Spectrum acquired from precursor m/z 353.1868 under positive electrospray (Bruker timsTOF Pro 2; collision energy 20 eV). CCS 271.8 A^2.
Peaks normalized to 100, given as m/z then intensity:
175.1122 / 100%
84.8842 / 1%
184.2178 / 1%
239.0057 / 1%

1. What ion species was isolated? [M+H]+
2. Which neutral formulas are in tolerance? C21H24N2O3 (+2.4 ppm), C13H29ClN6OS (-4.8 ppm), C16H33ClN2S2 (+6.1 ppm), C18H25F5O (-8.6 ppm); 48 CHNOPSFCl formulas within 10 ppm
3. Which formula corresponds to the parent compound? C21H24N2O3
4. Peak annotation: 175.1122 C12H15O+
5. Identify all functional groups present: amide, methoxy, benzene ring
6. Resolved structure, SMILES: COc1ccc(C2(NC(=O)c3ccc(NC(C)=O)cc3)CCCC2)cc1
